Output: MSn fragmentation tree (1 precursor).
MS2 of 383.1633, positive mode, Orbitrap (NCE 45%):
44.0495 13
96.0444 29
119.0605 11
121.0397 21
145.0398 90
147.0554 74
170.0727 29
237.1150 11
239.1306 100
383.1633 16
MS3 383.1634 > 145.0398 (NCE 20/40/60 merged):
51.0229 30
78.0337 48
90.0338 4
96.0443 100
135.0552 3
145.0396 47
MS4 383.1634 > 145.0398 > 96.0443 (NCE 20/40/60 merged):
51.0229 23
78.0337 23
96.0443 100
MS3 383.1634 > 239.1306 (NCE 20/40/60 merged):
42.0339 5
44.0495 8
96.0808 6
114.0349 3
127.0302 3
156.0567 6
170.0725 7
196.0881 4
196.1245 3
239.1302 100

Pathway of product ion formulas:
C19H20FN6O2+ -(C11H15FN4O)-> C8H5N2O+
C19H20FN6O2+ -(C8H4N2O)-> C11H16FN4O+
{"adduct": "[M+H]+", "formula": "C19H19FN6O2", "smiles": "Cc1nc(N2CC3CN(c4cc(=O)n5ccccc5n4)CC3C2)[nH]c(=O)c1F"}
